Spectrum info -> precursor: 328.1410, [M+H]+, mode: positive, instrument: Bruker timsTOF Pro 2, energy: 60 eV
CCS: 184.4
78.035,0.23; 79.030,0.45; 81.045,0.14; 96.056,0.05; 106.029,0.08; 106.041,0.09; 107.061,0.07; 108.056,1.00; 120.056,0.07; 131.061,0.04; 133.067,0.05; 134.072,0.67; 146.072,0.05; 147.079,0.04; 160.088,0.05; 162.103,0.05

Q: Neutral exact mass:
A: 327.1331
Q: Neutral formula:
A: C16H17N5O3
Q: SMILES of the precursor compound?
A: O=C(NC1CCN(c2ncccn2)CC1)c1ccc(C(=O)O)nc1
